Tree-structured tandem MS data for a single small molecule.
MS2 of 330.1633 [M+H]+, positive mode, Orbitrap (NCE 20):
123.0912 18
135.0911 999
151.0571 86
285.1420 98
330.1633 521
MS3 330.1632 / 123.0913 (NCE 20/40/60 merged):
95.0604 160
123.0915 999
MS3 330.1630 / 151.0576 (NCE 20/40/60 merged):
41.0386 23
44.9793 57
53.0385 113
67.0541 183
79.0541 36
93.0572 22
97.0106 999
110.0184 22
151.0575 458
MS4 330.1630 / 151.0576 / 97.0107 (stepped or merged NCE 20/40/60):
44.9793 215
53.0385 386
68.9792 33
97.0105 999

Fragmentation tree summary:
C18H24N3OS+, minus C11H13NOS gives C7H11N2+
C18H24N3OS+, minus C9H13N3O gives C9H11S+, minus C4H6 gives C5H5S+
Formula: C18H23N3OS
Smiles: Cn1nc(CNC(=O)C2(c3cccs3)CCCC2)cc1C1CC1
